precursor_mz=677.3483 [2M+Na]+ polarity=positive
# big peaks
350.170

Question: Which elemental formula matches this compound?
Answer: C16H21N7O
Question: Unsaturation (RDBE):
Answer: 10
Question: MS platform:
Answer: Bruker timsTOF Pro 2
Question: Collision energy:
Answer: 40 eV
Question: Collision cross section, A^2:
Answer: 260.8
